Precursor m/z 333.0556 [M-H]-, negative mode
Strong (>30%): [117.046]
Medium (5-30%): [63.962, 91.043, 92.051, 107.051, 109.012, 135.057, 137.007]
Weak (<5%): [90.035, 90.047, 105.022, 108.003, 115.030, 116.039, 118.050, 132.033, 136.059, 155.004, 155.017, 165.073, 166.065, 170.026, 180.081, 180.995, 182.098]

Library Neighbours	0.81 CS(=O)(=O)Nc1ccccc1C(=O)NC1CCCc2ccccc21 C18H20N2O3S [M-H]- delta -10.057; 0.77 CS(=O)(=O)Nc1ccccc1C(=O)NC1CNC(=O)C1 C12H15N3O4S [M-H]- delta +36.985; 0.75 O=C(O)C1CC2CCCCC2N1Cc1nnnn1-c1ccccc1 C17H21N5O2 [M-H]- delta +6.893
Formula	C15H14N2O5S
Rdbe	10
Smiles	c1cccc(C(N)=O)c1NS(=O)(=O)c1cc(C(=O)O)ccc1C
Instrument	Bruker timsTOF Pro 2
Collision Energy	60 eV
Ccs	170.9
